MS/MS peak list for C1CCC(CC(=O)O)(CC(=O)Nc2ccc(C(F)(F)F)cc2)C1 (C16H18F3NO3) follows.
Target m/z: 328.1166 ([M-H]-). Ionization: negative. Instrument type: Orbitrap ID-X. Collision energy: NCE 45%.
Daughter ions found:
284.1257:54 "C15H17F3NO-", 167.0703:2 "C9H11O3-", 160.0370:100 "C7H5F3N-", 123.0808:17 "C8H11O-"
